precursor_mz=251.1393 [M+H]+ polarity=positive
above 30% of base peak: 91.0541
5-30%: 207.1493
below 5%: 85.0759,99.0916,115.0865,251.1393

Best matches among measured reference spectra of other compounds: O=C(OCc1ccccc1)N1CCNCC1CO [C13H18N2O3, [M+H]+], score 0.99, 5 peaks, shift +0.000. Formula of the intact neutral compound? C13H18N2O3. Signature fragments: 91.0541 = benzyl/tropylium. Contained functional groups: alcohol; secondary amine; carbamate; benzene ring; piperazine. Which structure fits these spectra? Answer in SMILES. O=C(OCc1ccccc1)N1CCNC(CO)C1. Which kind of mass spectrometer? Orbitrap ID-X. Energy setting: NCE 20.
